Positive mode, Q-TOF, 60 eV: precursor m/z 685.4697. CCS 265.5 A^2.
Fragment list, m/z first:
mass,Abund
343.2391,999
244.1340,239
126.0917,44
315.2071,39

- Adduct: [2M+H]+
- What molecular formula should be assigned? C21H30N2O2
- In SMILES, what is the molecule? CCC1(C(=O)Nc2ccc(C(=O)N3CCCC(C)C3)cc2C)CCC1
